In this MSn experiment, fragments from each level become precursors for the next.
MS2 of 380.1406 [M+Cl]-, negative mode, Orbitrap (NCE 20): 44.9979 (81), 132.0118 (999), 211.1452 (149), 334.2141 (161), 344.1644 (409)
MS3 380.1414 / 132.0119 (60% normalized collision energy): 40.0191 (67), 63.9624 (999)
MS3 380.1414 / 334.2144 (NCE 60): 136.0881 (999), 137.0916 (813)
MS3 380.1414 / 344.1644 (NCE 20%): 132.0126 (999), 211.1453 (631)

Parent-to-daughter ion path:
C15H27ClN3O4S-, minus C11H21ClN2O2 gives C4H6NO2S-
C15H27ClN3O4S-, minus ClH gives C15H26N3O4S-
{"formula": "C15H27N3O4S", "smiles": "CC(C)N1C(=O)CN(C(=O)CC2(C)CCS(=O)(=O)N2)CC1(C)C"}
